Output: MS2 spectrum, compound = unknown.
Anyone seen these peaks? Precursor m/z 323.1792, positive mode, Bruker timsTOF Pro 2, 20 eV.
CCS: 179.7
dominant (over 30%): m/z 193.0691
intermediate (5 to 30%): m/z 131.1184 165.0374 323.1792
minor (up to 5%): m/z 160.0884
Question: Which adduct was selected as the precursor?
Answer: [M+H]+
Question: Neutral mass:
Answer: 322.1715
Question: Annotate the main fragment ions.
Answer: 193.0691 C11H13OS+, 165.0374 C9H9OS+, 131.1184 C6H15N2O+
Question: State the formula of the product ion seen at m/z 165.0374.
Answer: C9H9OS+
Question: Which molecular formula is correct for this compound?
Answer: C17H26N2O2S
Question: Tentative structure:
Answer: CNC(=O)C(C)(C)CNC1CCCSc2ccc(OC)cc21
